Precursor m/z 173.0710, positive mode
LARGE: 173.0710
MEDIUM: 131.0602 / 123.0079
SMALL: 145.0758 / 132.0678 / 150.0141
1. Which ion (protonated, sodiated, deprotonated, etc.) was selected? [M+H-H2O]+
2. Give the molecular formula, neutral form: C10H10N2O2
3. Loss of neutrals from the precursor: CO (carbon monoxide) to 145.0758
4. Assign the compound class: Benzimidazoles
5. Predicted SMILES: O=C(O)CCc1nc2ccccc2[nH]1
6. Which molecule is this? Procodazole
7. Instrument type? Orbitrap ID-X
8. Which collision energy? 20% (normalized)
